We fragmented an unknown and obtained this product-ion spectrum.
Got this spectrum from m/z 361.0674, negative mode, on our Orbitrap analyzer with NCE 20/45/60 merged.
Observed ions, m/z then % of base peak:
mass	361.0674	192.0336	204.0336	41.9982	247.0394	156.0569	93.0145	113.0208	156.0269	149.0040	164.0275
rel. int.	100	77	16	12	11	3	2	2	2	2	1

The [M-H]- assignment implies a neutral mass of 361.0674 + 1.0073 = 362.0747 Da.
70 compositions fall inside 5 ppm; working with C17H13ClF2N4O (+0.2 ppm; RDBE 12).
Taking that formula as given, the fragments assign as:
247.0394 C11H8ClN4O-, loss of C6H4F2
204.0336 C10H7ClN3-, loss of C7H5F2NO
192.0336 C9H7ClN3-, loss of C8H5F2NO
156.0569 C9H6N3-, loss of C8H6ClF2NO
41.9982 CNO-, loss of C16H12ClF2N3; cyanate
Fragment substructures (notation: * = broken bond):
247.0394 *C(=O)NCCc1nc(-c2ccc(Cl)cc2)n[nH]1
204.0336 *CCc1nc(-c2ccc(Cl)cc2)n[nH]1
192.0336 *Cc1nc(-c2ccc(Cl)cc2)n[nH]1
156.0569 *Cc1nc(-c2ccc(*)cc2)n[nH]1
It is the C17H13ClF2N4O compound drawn as O=C(NCCc1nc(-c2ccc(Cl)cc2)n[nH]1)c1cc(F)cc(F)c1.
